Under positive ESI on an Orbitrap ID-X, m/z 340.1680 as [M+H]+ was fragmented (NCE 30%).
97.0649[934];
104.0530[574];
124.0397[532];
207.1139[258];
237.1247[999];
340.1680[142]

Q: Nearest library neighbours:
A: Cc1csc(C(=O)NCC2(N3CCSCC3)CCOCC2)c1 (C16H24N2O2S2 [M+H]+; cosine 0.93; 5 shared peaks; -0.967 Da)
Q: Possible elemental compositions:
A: C9H19F6N7 (+0.3 ppm), C13H23F2N3O5 (+0.4 ppm), C14H27FNO5P (-1.1 ppm), C9H22FN9O2S (+1.8 ppm), C16H25N3O3S (-2.8 ppm); 22 CHNOPSFCl formulas within 5 ppm
Q: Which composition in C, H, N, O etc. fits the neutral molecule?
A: C16H25N3O3S
Q: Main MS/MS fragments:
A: 237.1247 C12H17N2O3+; 207.1139 C11H15N2O2+; 124.0397 C6H6NO2+; 104.0530 C4H10NS+; 97.0649 C6H9O+
Q: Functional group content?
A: amide, tertiary amine, thioether
Q: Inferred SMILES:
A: C1CSCCN1C1(CNC(=O)c2c(C)noc2C)CCOCC1
